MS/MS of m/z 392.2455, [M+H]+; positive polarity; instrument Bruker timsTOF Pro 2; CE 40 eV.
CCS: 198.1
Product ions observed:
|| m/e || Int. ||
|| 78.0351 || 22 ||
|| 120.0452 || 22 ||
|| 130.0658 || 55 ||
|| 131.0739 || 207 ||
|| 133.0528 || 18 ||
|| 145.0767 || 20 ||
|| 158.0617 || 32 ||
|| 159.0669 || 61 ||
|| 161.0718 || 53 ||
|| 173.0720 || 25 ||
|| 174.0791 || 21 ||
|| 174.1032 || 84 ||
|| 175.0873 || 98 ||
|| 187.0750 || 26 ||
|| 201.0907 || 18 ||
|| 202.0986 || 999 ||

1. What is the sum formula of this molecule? C23H29N5O
2. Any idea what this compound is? 1-{[1,3-dimethyl-5-(pyridin-3-yloxy)-1H-pyrazol-4-yl]methyl}-4-(2,5-dimethylphenyl)piperazine
3. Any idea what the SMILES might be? Cc1ccc(C)c(N2CCN(Cc3c(C)nn(C)c3Oc3cccnc3)CC2)c1
